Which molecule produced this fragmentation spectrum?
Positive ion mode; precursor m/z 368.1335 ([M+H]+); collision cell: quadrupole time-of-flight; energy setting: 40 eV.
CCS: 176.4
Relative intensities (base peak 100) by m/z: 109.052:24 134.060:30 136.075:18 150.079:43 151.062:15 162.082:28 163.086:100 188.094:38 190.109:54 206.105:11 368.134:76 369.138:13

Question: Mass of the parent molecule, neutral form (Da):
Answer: 367.1256
Question: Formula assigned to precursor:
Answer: C16H17F3N5O2+
Question: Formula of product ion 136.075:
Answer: C8H10NO+
Question: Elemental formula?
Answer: C16H16F3N5O2
Question: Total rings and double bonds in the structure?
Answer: 10
Question: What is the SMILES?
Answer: Cc1cc(NCC(O)COc2cccc(C(F)(F)F)c2)n2ncnc2n1
